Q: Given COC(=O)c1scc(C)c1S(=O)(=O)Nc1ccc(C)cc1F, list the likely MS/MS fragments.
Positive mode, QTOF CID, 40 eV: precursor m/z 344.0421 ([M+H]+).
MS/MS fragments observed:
big peaks (> 30 %): 125.0641; 124.0559 [C7H7FN+]
mid-size peaks (5–30 %): 139.9930 [C6H4O2S+]
small peaks (≤ 5 %): 218.9782 [C7H7O4S2+]; 248.0552; 112.0567 [C6H7FN+]; 200.0541; 140.0506; 97.0452 [C6H6F+]; 233.0309; 205.0360; 155.0171
